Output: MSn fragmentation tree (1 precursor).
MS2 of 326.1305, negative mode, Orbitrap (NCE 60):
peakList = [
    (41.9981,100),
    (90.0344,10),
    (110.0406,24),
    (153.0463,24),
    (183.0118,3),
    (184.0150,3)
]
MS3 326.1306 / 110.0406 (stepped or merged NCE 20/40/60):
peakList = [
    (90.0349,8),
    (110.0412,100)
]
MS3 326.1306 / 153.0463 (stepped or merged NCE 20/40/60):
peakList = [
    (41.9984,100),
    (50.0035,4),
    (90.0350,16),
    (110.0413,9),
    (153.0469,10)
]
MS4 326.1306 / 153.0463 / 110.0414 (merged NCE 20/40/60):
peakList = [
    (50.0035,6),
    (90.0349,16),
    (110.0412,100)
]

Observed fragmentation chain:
C18H17FN3O2-, minus C12H12N2O2 gives C6H5FN-
What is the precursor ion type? [M-H]-. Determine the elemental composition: C18H18FN3O2. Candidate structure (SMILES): NC(=O)c1cc(NC(=O)NC2(Cc3ccccc3)CC2)ccc1F.
